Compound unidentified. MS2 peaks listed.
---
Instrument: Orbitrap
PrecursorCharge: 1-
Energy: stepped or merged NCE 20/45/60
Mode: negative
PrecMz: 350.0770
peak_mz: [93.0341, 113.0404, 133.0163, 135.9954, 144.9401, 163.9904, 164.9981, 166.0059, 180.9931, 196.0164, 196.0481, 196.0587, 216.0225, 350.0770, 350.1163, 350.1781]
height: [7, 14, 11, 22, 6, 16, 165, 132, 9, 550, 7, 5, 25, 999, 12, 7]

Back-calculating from [M-H]-, 350.0770 + 1.0073 yields a neutral mass of 351.0843 Da.
Candidates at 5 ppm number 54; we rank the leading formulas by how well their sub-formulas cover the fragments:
C12H14N7O4P -0.6 ppm, 99%
C13H14ClN7O3 -1.1 ppm, 99%
C15H17ClF3NO3 -1.8 ppm, 97%
Both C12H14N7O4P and C15H17ClF3NO3 rationalize the MS/MS pattern to the same extent, and the correct formula is C15H17ClF3NO3 (-1.8 ppm, RDBE 6).
Fragment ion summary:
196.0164 C9H7ClNO2-, loss of C6H9F3O
166.0059 C8H5ClNO-, loss of C7H11F3O2
Assigned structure COCc1cc(Cl)ccc1NC(=O)C1(C(F)(F)F)CCOCC1; molecular formula C15H17ClF3NO3.
